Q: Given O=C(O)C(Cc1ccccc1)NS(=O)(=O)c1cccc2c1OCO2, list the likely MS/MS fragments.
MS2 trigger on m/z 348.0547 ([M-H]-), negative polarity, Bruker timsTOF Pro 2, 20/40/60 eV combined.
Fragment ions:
[348.055; 73 | 200.003; 36 | 184.992; 81 | 147.046; 3 | 123.009; 3 | 121.030; 28 | 91.020; 100 | 77.966; 2 | 65.004; 3]
